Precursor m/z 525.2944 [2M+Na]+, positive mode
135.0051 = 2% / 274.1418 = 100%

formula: C14H21NO3
precursor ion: C28H42N2NaO6+
fragments: 274.1418 C14H21NNaO3+
smiles: O=C(O)C1CC1C(=O)NC1CCCC(C2CC2)C1
instrument: Bruker timsTOF Pro 2
collision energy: 20/40/60 eV combined
ccs: 233.8
